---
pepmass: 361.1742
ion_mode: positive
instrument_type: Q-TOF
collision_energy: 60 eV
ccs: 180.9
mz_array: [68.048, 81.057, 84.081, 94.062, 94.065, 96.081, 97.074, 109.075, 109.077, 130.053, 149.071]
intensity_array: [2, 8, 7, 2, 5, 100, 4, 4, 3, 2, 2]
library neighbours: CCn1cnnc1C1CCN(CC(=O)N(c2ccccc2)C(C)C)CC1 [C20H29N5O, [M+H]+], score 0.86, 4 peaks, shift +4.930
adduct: [M+Na]+
formula: C18H22N6O
rdbe: 11
smiles: Cc1cc(C)n(CC2CCCN2Cc2nc(-c3ccccn3)no2)n1
